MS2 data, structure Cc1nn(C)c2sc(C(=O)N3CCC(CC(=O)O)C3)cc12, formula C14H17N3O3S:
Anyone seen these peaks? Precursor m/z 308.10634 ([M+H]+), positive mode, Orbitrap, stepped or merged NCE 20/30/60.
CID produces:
{"mzs": [66.03384,67.05421,68.04944,71.04913,110.00597,112.07555,151.03254,179.02739,308.10645],
 "intensities": [20,4,3,7,26,5,4,100,22],
 "label": ["C4H4N+","C5H7+","C4H6N+","C4H7O+","","C6H10NO+","C7H7N2S+","C8H7N2OS+","C14H18N3O3S+"]}
